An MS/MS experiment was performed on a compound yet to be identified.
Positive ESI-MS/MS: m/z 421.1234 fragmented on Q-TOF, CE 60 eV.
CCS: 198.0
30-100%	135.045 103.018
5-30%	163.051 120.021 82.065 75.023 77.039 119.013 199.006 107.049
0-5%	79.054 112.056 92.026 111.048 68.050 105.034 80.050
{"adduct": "[M+H]+", "formula": "C20H21FN2O5S", "smiles": "COC(=O)c1ccc(S(=O)(=O)N2CCC(C(=O)Nc3ccc(F)cc3)CC2)cc1"}
